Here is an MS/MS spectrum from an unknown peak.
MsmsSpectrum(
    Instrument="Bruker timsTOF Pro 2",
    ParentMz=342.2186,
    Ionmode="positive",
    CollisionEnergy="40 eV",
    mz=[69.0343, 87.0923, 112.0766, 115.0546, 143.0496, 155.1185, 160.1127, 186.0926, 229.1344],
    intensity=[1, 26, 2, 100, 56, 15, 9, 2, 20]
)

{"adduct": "[M+H]+", "neutral_mass": "341.2103", "formula": "C20H27N3O2", "groups": "amide, tertiary amine, benzene ring, piperazine", "smiles": "CN(C)C1(C(=O)N2CCN(C(=O)C3CC3)CC2)CCc2ccccc21", "name": "1-(4-cyclopropanecarbonylpiperazine-1-carbonyl)-N,N-dimethyl-2,3-dihydro-1H-inden-1-amine"}
